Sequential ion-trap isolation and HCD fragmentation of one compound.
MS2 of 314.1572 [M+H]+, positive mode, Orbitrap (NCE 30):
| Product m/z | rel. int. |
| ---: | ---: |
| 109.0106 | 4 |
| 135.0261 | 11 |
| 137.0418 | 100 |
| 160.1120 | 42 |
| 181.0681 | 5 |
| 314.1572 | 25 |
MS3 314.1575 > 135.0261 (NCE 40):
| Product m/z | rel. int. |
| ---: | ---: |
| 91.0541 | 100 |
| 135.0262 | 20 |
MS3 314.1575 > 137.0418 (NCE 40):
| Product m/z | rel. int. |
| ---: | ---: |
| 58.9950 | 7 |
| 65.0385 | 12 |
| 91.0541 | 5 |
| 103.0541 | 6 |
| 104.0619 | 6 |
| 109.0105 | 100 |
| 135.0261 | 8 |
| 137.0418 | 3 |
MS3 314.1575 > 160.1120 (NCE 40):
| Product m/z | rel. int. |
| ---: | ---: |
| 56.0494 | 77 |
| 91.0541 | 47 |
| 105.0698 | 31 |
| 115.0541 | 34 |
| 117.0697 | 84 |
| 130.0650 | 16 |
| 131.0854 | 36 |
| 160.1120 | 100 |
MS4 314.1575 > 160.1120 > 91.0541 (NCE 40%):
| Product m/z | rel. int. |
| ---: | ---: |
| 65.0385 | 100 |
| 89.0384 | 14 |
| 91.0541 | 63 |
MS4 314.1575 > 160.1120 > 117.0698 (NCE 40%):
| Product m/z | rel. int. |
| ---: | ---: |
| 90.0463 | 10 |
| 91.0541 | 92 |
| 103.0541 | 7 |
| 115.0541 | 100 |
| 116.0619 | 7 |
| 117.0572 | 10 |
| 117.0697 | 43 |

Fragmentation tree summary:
C19H24NOS+ -(C11H17NO)-> C8H7S+
C19H24NOS+ -(C11H15NO)-> C8H9S+
C19H24NOS+ -(C8H10OS)-> C11H14N+ -(C4H7N)-> C7H7+
C19H24NOS+ -(C8H10OS)-> C11H14N+ -(C2H5N)-> C9H9+
FORMULA	C19H23NOS
SMILES	c1ccc(SCCOCCN2CCc3ccccc3C2)cc1
